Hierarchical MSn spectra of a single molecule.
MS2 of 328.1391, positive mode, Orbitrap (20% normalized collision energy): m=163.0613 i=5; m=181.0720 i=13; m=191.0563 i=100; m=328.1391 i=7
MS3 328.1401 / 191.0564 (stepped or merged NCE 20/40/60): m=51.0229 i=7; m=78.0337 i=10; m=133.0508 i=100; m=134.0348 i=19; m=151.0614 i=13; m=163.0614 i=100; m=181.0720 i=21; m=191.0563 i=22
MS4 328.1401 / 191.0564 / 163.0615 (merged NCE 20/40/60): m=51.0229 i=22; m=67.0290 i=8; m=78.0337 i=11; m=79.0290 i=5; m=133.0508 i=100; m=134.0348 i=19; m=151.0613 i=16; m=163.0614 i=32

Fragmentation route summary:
C16H18N5O3+, minus C8H11NO gives C8H7N4O2+, minus CO gives C7H7N4O+
{"adduct": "[M+H]+", "formula": "C16H17N5O3", "smiles": "CCOc1ccccc1NC(=O)Cn1cnc2c(cnn2C)c1=O", "name": "N-(2-ethoxyphenyl)-2-(1-methyl-4-oxo-1,4-dihydro-5H-pyrazolo[3,4-d]pyrimidin-5-yl)acetamide"}
